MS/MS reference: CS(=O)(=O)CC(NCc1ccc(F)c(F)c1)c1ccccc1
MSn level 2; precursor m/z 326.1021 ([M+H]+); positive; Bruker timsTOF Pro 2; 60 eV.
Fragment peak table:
mass/charge	Int.
127.0359	39.3
107.0298	2.9
104.0625	100.0
103.0546	37.5
101.0201	4.9
91.0551	11.0
78.0467	28.9
77.0391	7.0
